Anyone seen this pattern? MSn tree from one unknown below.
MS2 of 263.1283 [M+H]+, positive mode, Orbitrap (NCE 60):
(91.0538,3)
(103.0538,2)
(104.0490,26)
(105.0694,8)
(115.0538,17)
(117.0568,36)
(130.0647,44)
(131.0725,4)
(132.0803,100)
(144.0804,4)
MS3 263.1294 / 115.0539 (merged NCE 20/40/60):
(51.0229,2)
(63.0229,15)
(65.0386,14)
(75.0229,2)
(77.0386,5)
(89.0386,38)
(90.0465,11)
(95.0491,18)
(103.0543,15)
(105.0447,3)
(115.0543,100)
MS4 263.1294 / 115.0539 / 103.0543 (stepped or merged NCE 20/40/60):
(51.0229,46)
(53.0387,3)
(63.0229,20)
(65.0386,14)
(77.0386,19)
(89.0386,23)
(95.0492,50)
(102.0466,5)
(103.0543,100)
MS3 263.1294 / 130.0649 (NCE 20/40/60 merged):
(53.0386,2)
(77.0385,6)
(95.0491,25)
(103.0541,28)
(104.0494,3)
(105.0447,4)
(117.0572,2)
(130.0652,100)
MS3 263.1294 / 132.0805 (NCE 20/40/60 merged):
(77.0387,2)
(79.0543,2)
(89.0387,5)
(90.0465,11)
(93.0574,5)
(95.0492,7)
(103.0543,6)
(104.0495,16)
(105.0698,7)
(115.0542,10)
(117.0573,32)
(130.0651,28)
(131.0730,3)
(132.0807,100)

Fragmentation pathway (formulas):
C16H15N4+, minus C7H8N4 gives C9H7+, minus C gives C8H7+
C16H15N4+, minus C7H7N3 gives C9H8N+
C16H15N4+, minus C7H5N3 gives C9H10N+
Candidate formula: C16H14N4. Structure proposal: N#Cc1cccc(N2CCC=C(c3ccncc3)C2)n1.
